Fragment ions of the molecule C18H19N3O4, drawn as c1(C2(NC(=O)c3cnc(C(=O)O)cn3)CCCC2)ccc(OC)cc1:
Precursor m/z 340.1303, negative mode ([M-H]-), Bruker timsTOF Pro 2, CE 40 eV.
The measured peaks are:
{79.0306, 100} "C4H3N2-", {80.0400, 4} "C4H4N2-", {121.0270, 5}, {122.0356, 41} "C5H4N3O-", {159.0796, 6} "C11H11O-", {296.1377, 20} "C17H18N3O2-"
